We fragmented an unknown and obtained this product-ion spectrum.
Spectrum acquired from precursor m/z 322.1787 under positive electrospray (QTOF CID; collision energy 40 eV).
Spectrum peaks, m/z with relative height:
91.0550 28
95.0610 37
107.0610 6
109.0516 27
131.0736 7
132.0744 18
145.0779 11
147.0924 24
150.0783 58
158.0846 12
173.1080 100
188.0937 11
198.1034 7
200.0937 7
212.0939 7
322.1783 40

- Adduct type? [M+H]+
- Formula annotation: C17H19N7
- Report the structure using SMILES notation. Cc1nc(N2C3C=C(c4ccnn4C)CC2CC3)cc2nncn12
- Name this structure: 3-(1-methyl-1H-pyrazol-5-yl)-8-{5-methyl-[1,2,4]triazolo[4,3-c]pyrimidin-7-yl}-8-azabicyclo[3.2.1]oct-2-ene
